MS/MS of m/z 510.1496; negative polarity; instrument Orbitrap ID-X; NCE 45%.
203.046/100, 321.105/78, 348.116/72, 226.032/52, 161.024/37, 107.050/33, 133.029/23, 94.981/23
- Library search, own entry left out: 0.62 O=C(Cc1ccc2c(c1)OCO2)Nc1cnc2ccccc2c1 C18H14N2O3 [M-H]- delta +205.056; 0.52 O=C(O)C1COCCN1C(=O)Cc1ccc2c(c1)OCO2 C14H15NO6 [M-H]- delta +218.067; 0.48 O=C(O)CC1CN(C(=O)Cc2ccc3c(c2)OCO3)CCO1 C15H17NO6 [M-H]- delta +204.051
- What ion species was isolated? [M-H]-
- Give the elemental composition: C29H25N3O4S
- Assigned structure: Cc1ccccc1C(=O)N1CCc2cc(-c3nc(NC(=O)Cc4ccc5c(c4)OCO5)sc3C)ccc21
